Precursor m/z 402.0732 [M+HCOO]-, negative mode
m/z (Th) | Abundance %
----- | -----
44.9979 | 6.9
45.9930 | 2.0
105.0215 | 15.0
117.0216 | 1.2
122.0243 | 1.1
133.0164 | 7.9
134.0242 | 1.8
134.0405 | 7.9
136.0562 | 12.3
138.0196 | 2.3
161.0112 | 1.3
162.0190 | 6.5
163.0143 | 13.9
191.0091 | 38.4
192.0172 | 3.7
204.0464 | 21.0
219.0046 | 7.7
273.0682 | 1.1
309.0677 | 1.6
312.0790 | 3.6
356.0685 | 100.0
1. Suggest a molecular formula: C17H12FN3O5
2. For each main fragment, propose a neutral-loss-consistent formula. 356.0685 C17H11FN3O5-, 219.0046 C9H3N2O5-, 191.0091 C8H3N2O4-, 163.0143 C7H3N2O3-, 136.0562 C8H7FN-, 134.0405 C8H5FN-, 133.0164 C7H3NO2-, 105.0215 C6H3NO-
3. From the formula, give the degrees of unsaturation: 13
4. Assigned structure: O=C(Cn1c(=O)oc2cc([N+](=O)[O-])ccc21)N1CCc2ccc(F)cc21
5. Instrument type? Orbitrap ID-X
6. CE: merged NCE 15/20/60
